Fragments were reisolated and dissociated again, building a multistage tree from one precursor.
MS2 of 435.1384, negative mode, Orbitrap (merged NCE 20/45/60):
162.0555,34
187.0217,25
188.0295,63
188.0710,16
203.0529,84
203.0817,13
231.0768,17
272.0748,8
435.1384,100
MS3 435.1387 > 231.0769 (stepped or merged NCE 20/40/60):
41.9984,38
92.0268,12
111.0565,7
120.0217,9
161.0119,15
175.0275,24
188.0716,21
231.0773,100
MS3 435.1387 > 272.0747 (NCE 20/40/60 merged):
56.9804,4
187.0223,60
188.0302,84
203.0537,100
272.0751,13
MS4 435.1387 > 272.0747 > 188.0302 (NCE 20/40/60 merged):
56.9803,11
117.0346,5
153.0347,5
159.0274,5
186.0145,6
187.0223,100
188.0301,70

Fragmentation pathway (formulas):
C24H23N2O4S- -(C12H12OS)-> C12H11N2O3-
C24H23N2O4S- -(C9H9NO2)-> C15H14NO2S- -(C4H6NO)-> C11H8OS-
Ion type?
[M-H]-
Assigned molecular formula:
C24H24N2O4S
2D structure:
COc1ccc(-c2cc(C(=O)N3CCN(C(=O)c4cccc(O)c4)CC3)sc2C)cc1
